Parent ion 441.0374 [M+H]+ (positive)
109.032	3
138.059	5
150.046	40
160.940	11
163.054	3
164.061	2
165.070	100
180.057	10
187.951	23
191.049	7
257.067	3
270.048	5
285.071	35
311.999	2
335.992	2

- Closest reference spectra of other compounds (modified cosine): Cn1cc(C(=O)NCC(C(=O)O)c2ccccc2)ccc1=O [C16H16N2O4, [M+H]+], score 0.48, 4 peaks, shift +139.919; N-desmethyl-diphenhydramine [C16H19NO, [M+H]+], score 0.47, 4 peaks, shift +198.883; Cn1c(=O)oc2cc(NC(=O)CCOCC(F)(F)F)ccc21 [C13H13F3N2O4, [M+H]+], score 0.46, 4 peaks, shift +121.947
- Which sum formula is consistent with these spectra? C17H15BrF2N4O3
- Which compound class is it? Benzoic acids and derivatives
- Groups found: amide; alcohol; aniline nitrogen; benzene ring; imidazole; aryl fluoride; aryl bromide
- Proposed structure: Cn1cnc2c(F)c(Nc3ccc(Br)cc3F)c(C(=O)NOCCO)cc21
- What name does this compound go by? Binimetinib
- MS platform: Orbitrap ID-X
- Energy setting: 60% (normalized)
